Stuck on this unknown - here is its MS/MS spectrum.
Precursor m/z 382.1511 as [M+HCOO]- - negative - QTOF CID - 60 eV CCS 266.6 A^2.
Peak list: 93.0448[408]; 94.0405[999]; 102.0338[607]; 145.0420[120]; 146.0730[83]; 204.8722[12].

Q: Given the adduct [M+HCOO]-, what is the neutral mass? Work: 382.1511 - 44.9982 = 337.1529 Da.
At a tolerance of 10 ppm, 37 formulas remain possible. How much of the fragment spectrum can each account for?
C13H20ClN9 -0.4 ppm, 99%
C18H19N5O2 -2.9 ppm, 99%
C16H18F3N5 +4.4 ppm, 99%
C13H19N7O4 +9.0 ppm, 99%
Both C18H19N5O2 and C13H20ClN9 account for the product ions equally. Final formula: C18H19N5O2 (-2.9 ppm, RDBE 12).
So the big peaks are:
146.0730 C8H8N3-, loss of C11H12N2O4
145.0420 C8H5N2O-, loss of C11H15N3O3
102.0338 C7H4N-, loss of C12H16N4O4
94.0405 C4H4N3-, loss of C15H16N2O4
93.0448 C5H5N2-, loss of C14H15N3O4
Annotated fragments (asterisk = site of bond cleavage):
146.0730 *C1CC(*)N(c2ccncn2)C1
145.0420 *NC(=O)c1cccc(C#N)c1
102.0338 *c1cccc(C#N)c1
94.0405 *N(*)c1ccncn1
Answer: 3-cyano-N-{[(2R,4R)-4-methoxy-1-(pyrimidin-4-yl)pyrrolidin-2-yl]methyl}benzamide; C18H19N5O2; COC1CC(CNC(=O)c2cccc(C#N)c2)N(c2ccncn2)C1
